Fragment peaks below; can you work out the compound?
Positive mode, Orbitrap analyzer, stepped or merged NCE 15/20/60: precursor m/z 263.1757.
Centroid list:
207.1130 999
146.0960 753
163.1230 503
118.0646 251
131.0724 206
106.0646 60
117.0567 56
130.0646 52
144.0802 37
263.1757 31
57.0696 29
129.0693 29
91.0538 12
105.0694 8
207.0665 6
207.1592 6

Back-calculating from [M+H]+, 263.1757 - 1.0073 yields a neutral mass of 262.1684 Da.
Entry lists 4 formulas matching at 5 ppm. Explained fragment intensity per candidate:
C15H22N2O2 +1.1 ppm, 50%
C8H22N8S -1.5 ppm, 34%
C12H23FN2O3 -3.2 ppm, 51%
Candidate C15H22N2O2 preferred (+1.1 ppm, RDBE 6); candidates such as C12H23FN2O3 achieve the same coverage only with more heteroatom kinds.
Peak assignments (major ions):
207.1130 C11H15N2O2+, loss of butene (C4H8)
163.1230 C10H15N2+, loss of C5H8O2 (Boc group as isobutene + CO2)
146.0960 C10H12N+, loss of C5H11NO2
131.0724 C9H9N+, loss of C6H14NO2
118.0646 C8H8N+, loss of C7H15NO2
117.0567 C8H7N+, loss of C7H16NO2
106.0646 C7H8N+, loss of C8H15NO2
Fragment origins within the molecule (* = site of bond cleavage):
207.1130 *OC(=O)NCC1CNc2ccccc2C1
163.1230 *NCC1CNc2ccccc2C1
146.0960 *CC1CNc2ccccc2C1
131.0724 *C1CNc2ccccc2C1
Solution: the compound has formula C15H22N2O2 and SMILES CC(C)(C)OC(=O)NCC1CNc2ccccc2C1.
